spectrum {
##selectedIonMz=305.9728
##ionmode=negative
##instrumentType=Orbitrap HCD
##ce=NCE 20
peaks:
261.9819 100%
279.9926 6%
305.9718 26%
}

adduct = [M-H]-
formula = C14H7Cl2NO3
neutral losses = CO2 (carbon dioxide) to 261.9819
class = Azoles / Oxazoles
groups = carboxylic acid, benzene ring, aryl chloride
smiles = O=C(O)c1ccc2nc(-c3cc(Cl)cc(Cl)c3)oc2c1
name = Tafamidis
